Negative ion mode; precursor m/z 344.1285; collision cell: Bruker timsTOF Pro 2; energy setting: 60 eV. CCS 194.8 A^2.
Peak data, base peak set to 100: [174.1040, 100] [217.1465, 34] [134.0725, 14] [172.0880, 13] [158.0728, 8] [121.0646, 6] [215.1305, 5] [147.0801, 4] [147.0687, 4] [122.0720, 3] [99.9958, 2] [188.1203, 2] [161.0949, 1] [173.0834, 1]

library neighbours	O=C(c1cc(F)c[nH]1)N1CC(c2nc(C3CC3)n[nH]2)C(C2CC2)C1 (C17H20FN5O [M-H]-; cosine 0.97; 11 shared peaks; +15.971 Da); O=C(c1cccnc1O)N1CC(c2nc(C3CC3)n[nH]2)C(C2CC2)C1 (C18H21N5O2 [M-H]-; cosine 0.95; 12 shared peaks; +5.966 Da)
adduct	[M-H]-
formula	C17H20ClN5O
precursor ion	C17H19ClN5O-
smiles	O=C(c1cc(Cl)c[nH]1)N1CC(c2nc(C3CC3)n[nH]2)C(C2CC2)C1
